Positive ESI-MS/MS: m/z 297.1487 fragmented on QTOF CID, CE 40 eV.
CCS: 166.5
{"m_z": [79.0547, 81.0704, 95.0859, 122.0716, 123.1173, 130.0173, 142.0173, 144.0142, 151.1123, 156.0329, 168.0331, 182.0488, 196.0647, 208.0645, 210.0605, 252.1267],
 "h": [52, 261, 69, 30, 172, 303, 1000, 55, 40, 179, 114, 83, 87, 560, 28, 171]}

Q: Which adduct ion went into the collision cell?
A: [M+H]+
Q: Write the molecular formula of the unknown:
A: C14H21ClN4O
Q: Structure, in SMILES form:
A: CC(C)(CC1CCCN(c2ncncc2Cl)C1)C(N)=O
